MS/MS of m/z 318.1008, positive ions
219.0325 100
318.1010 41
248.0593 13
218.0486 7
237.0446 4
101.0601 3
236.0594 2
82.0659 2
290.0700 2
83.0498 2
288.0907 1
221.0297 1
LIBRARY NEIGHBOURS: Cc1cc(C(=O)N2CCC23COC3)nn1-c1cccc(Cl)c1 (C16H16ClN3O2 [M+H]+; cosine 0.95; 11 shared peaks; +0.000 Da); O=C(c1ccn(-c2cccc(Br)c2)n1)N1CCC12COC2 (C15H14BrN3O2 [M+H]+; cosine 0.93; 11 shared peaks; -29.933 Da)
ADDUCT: [M+H]+
NEUTRAL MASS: 317.0931
FORMULA: C16H16ClN3O2
PRECURSOR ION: C16H17ClN3O2+
FRAGMENTS: 248.0593 C12H11ClN3O+, 219.0325 C11H8ClN2O+, 218.0486 C11H9ClN3+
GROUPS: amide; benzene ring; pyrazole; aryl chloride
SMILES: Cc1cc(C(=O)N2CCC23COC3)nn1-c1ccc(Cl)cc1
INSTRUMENT: Bruker timsTOF Pro 2
COLLISION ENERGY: 20 eV
CCS: 176.1
